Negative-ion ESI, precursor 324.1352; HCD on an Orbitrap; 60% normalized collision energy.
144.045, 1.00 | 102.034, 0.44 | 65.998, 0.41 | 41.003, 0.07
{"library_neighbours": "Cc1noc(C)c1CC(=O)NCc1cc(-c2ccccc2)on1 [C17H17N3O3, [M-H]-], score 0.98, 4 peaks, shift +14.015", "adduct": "[M-H]-", "candidate_formulas": "C10H20F5N3O3 (0.0 ppm), C18H19N3O3 (-0.5 ppm), C13H20ClN7O (+2.1 ppm), C13H19F4N3O2 (+3.5 ppm); 19 CHNOPSFCl formulas within 5 ppm", "formula": "C18H19N3O3", "smiles": "Cn1cccc1C(O)CCNC(=O)c1cc(-c2ccccc2)on1"}
